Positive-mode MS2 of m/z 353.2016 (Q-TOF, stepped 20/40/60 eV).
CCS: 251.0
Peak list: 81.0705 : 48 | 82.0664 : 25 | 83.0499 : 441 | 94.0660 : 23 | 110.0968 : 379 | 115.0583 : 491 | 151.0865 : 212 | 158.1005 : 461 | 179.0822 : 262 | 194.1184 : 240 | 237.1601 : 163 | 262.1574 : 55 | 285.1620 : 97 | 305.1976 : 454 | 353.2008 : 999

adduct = [M+H]+
neutral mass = 352.1933
precursor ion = C17H29N4O2S+
fragments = 305.1976 C16H25N4O2+; 194.1184 C11H16NO2+; 179.0822 C9H11N2O2+; 158.1005 C8H16NS+; 151.0865 C8H11N2O+; 115.0583 C6H11S+; 110.0968 C7H12N+; 83.0499 C5H7O+
neutral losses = CH4S (methanethiol) to 305.1976
formula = C17H28N4O2S
rdbe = 6
groups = amide; tertiary amine; thioether; piperidine; pyrazole
smiles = S(C)C1(CNC(=O)C2OCCC2Cn2cccn2)CCN(C)CC1
